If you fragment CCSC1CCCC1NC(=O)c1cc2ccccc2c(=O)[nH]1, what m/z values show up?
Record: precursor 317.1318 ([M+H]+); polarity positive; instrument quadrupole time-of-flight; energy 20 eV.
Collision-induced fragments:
major: [129.074 172.040 317.132]
moderate: [144.045 189.066 238.087 255.113]
minor: [67.054]
CCS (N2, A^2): 175.8
